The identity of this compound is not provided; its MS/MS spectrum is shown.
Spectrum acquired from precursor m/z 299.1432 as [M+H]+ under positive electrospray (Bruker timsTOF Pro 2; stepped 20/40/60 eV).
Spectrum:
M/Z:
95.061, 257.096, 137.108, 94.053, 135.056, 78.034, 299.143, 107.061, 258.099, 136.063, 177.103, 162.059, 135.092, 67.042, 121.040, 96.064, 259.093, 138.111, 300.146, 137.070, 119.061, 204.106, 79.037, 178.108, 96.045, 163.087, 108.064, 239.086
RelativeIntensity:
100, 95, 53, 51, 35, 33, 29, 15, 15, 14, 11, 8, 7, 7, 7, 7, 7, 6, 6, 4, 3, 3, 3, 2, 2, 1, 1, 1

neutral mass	298.1351
precursor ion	C14H23N2O3S+
fragments	257.096 C11H17N2O3S+; 137.108 C8H13N2+; 95.061 C5H7N2+
neutral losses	C3H6 (propene) to 257.096
formula	C14H22N2O3S
rdbe	5
groups	pyridine
smiles	C(C(=O)n1ccccc1=NC(C)C)S(=O)(=O)CC(C)C
